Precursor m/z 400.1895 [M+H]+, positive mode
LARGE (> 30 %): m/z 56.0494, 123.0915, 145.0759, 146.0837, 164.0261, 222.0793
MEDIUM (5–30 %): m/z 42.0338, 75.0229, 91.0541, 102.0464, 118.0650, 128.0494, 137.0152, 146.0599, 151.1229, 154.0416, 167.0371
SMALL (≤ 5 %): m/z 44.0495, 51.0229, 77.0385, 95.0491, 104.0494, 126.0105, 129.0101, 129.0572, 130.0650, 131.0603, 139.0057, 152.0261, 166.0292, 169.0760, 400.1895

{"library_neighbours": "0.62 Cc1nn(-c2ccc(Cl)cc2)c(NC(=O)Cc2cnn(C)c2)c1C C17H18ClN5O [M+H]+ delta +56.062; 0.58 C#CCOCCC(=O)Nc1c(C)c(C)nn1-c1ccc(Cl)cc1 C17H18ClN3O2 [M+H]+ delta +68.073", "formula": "C21H26ClN5O", "fragments": "222.0793 C11H13ClN3+, 145.0759 C9H9N2+, 123.0915 C7H11N2+", "rdbe": "11", "smiles": "Cc1nn(-c2ccc(Cl)cc2)c(NC(=O)C(C)Cc2c(C)nn(C)c2C)c1C", "instrument": "Orbitrap ID-X, MSn scans merged into one pseudo-MS2", "collision_energy": "NCE 20/40/45/60 merged"}
